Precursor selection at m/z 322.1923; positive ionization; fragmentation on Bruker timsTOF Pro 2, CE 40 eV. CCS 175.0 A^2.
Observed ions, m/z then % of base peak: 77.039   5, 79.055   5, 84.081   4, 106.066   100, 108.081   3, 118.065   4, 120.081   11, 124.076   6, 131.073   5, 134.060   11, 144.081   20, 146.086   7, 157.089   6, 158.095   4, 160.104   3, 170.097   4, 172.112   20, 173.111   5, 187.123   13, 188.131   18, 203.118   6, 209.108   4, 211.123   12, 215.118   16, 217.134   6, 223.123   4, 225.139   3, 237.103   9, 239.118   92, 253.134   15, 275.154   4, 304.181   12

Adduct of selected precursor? [M+H]+
Formula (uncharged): C20H23N3O
Give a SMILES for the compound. CCc1ccnc(C(=O)N2CC3CCCN3Cc3ccccc32)c1
